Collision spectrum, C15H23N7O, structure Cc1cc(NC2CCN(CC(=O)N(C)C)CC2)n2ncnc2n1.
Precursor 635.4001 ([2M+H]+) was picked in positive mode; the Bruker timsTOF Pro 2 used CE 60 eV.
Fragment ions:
(96.082,60)  (115.086,9)  (167.118,11)  (169.133,100)  (318.205,28)
CCS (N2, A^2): 238.8
